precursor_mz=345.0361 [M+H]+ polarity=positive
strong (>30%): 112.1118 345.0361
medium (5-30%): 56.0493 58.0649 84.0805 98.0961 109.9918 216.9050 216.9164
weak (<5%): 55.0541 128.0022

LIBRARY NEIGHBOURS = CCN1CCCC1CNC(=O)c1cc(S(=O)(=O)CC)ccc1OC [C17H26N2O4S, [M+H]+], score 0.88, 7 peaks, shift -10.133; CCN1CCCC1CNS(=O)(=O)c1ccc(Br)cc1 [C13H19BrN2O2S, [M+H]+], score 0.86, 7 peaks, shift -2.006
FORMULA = C14H18BrClN2O
SMILES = CCN1CCCC1CNC(=O)c1cc(Br)ccc1Cl
INSTRUMENT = Orbitrap ID-X, MSn scans merged into one pseudo-MS2
COLLISION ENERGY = NCE 20/40/45/60 merged
